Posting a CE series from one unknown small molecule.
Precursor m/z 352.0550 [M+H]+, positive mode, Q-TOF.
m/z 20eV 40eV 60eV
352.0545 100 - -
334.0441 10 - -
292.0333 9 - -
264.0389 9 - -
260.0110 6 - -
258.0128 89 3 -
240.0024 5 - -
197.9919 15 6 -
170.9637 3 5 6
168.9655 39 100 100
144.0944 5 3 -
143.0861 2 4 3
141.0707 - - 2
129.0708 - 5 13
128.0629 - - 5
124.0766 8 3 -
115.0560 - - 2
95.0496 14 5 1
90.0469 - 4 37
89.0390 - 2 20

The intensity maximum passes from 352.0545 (C16H19BrNO3+) at low energy to 168.9655 (C7H6Br+) at high energy.
Question: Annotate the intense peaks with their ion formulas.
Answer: 334.0441 C16H17BrNO2+, 258.0128 C10H13BrNO2+, 197.9919 C8H9BrN+, 168.9655 C7H6Br+, 95.0496 C6H7O+, 90.0469 C7H6+, 89.0390 C7H5+
Question: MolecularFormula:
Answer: C16H18BrNO3
Question: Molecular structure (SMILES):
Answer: O=C(O)CCN(Cc1cccc(Br)c1)C(=O)C1CC12CC2
